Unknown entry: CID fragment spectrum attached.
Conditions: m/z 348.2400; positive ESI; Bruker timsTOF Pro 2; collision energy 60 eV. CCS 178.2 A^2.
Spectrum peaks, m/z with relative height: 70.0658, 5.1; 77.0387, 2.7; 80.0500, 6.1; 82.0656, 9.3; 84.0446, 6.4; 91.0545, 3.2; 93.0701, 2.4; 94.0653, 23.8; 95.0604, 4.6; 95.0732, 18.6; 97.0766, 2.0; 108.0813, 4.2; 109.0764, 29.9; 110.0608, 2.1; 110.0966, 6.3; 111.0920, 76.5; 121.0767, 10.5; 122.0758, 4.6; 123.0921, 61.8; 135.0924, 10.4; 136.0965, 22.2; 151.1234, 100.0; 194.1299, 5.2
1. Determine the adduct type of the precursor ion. [M+H]+
2. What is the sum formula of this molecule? C18H29N5O2
3. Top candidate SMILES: CCc1noc(CC)c1CNC(=O)NC(CC)c1c(C)nn(C)c1C
4. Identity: 3-[(3,5-diethyl-1,2-oxazol-4-yl)methyl]-1-[1-(1,3,5-trimethyl-1H-pyrazol-4-yl)propyl]urea
